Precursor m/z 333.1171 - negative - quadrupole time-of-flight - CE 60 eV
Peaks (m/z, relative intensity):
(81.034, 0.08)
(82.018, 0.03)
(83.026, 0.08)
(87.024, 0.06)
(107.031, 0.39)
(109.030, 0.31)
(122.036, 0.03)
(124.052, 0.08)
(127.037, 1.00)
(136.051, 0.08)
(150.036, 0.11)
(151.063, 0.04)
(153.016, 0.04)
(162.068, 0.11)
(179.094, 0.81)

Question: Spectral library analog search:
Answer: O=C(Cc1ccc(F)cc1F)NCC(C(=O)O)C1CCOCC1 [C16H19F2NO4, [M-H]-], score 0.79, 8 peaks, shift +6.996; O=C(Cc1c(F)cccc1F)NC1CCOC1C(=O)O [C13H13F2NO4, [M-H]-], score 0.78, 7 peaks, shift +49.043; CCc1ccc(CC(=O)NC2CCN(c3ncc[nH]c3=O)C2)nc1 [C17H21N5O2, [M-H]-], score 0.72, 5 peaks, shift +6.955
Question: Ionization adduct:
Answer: [M-H]-
Question: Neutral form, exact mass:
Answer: 334.1241
Question: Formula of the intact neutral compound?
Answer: C16H16F2N4O2
Question: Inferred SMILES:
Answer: O=C(Cc1cccc(F)c1F)NC1CCN(c2ncc[nH]c2=O)C1
